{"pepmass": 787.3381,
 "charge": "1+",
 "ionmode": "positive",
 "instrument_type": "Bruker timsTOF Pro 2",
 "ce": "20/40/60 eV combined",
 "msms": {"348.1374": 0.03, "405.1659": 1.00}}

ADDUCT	[2M+Na]+
FORMULA	C19H22N6O3
